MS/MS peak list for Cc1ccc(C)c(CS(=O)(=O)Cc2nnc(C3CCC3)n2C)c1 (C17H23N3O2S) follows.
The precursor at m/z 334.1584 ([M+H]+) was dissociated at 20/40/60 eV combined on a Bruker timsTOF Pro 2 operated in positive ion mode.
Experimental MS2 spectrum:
**Big peaks** 122.072, 136.088, 150.103, 151.111, 334.159
**Mid-size peaks** 97.064, 119.086, 124.088, 242.166, 270.197
**Small peaks** 109.077
